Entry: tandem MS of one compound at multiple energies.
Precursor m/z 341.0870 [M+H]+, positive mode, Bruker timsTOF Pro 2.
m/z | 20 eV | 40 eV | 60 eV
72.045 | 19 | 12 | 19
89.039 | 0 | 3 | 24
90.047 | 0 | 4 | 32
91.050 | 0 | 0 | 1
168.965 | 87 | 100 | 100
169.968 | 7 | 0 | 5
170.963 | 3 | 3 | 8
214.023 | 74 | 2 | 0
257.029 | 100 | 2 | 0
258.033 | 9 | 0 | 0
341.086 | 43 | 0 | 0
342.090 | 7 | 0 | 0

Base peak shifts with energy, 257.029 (C10H14BrN2O+) first, then 168.965 (C7H6Br+) at the top of the ramp.
What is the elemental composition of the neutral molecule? C15H21BrN2O2
Structure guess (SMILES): C1CC(N(Cc2cccc(Br)c2)C(=O)N(C)C)CCO1
Compound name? 1-[(3-bromophenyl)methyl]-3,3-dimethyl-1-(oxan-4-yl)urea
